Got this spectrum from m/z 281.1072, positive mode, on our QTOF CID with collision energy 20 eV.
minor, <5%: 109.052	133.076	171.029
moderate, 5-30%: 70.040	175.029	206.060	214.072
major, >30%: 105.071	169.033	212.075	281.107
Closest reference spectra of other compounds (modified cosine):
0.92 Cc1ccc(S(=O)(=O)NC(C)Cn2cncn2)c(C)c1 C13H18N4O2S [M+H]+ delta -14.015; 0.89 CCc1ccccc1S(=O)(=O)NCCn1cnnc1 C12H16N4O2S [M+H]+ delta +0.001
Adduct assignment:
[M+H]+
Which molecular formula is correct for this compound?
C12H16N4O2S
Assign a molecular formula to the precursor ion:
C12H17N4O2S+
RDBE:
7
Which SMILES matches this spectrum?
n1cncn1CCNS(=O)(=O)c1ccc(C)cc1C
